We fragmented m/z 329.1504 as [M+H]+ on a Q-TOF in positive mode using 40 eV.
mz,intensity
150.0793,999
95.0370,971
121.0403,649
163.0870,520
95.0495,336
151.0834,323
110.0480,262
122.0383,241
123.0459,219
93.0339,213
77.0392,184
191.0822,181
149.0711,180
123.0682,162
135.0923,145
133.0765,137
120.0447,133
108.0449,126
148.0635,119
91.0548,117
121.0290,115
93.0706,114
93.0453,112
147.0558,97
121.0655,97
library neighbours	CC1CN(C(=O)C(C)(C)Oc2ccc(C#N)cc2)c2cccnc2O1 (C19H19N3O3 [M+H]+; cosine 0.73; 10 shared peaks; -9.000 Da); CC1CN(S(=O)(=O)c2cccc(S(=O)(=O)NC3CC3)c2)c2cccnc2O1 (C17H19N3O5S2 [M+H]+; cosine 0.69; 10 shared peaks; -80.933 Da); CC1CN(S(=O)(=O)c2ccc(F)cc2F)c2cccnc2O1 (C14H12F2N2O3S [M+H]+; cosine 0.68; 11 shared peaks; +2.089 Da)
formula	C18H20N2O4
fragments	163.0870 C9H11N2O+, 150.0793 C8H10N2O+, 123.0459 C7H7O2+, 122.0383 C7H6O2+, 121.0403 C6H5N2O+, 110.0480 C5H6N2O+, 95.0495 C6H7O+, 95.0370 C5H5NO+
smiles	CCOc1ccccc1OCC(=O)N1CC(C)Oc2ncccc21
